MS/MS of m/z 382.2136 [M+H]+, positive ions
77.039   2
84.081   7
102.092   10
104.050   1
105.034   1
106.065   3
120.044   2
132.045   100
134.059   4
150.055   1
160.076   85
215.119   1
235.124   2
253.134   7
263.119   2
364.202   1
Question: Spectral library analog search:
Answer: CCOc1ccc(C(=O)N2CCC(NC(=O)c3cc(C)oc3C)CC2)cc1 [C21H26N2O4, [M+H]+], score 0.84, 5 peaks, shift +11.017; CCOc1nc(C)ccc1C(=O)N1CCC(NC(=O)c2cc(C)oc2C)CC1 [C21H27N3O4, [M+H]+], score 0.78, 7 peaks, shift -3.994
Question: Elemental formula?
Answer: C22H27N3O3
Question: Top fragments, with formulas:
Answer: 160.076 C10H10NO+; 132.045 C8H6NO+; 102.092 C5H12NO+
Question: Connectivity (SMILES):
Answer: Cc1cccc(NC(=O)CNc2ccccc2C(=O)N2CCCC2CO)c1C
Question: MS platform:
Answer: Bruker timsTOF Pro 2
Question: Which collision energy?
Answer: 40 eV
Question: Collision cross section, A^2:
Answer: 195.6
